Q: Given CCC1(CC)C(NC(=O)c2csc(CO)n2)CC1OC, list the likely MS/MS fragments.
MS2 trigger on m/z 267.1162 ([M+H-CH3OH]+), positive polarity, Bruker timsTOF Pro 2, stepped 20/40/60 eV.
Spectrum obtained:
141.996 : 100 / 109.102 : 44 / 83.990 : 29 / 159.020 : 28 / 267.117 : 22 / 159.024 : 13 / 114.001 : 13 / 171.021 : 12
202.077 : 10 / 79.052 : 9 / 135.042 : 8 / 143.992 : 8 / 111.985 : 6 / 182.024 : 6 / 67.054 : 6 / 226.058 : 6
107.088 : 6 / 136.065 : 5
